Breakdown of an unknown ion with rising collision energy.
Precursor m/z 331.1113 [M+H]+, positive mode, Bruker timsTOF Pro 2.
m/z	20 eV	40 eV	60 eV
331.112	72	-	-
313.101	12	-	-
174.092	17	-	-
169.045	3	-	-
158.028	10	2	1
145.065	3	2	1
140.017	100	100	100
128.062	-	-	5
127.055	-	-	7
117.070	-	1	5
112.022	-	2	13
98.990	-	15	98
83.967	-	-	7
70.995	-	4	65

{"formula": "C17H18N2O3S", "smiles": "Cc1nc(C(=O)N2CC(C(=O)O)C(c3ccccc3)C2)c(C)s1"}
